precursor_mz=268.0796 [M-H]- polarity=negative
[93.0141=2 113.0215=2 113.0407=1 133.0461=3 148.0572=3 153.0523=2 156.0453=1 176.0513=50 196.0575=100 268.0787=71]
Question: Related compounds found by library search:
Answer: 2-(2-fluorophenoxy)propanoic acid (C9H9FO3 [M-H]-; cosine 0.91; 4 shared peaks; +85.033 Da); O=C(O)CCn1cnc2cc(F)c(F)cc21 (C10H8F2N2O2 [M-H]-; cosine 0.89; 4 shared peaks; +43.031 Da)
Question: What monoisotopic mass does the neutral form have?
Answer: 269.0863
Question: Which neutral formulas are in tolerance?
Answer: C13H13F2NO3 (+2.0 ppm), C10H14F3NO4 (-2.3 ppm), C11H15F4NS (+2.8 ppm); 22 CHNOPSFCl formulas within 10 ppm
Question: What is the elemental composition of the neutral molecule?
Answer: C13H13F2NO3
Question: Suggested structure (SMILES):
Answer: O=C(O)CCNC(=O)C1CC1c1cc(F)ccc1F
Question: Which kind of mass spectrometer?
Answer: Bruker timsTOF Pro 2
Question: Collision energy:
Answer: 20/40/60 eV combined
Question: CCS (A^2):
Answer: 168.9
